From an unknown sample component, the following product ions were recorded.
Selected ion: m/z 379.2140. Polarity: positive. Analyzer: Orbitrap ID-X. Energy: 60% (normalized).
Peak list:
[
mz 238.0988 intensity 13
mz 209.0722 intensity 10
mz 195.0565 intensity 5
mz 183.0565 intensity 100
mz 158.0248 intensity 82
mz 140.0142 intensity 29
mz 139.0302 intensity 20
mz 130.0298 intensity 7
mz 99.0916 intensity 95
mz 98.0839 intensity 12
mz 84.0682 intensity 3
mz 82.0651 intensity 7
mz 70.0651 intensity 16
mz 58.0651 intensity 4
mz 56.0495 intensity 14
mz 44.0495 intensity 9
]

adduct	[M+H]+
neutral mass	378.2067
precursor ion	C19H28FN4O3+
formula	C19H27FN4O3
rdbe	8
groups	amide, tertiary amine, pyridine, piperazine, aryl fluoride
smiles	CC1CCC(NC(=O)CN2CCN(C(=O)c3cc(F)c[nH]c3=O)CC2)CC1
